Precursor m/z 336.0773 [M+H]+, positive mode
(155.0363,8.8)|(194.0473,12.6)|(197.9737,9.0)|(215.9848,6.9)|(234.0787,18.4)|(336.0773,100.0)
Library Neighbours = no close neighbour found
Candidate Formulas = C7H19Cl2N7O2S (+0.7 ppm), C9H20F2N3O2PS2 (-0.7 ppm), C16H12F3N3S (-1.1 ppm), C15H15Cl2N5 (-1.3 ppm); 47 CHNOPSFCl formulas within 5 ppm
Formula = C15H15Cl2N5
Smiles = Cc1nc(N2CC(Cn3cc(Cl)cn3)C2)c(C#N)c(C)c1Cl
Instrument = Orbitrap ID-X
Collision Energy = NCE 20%
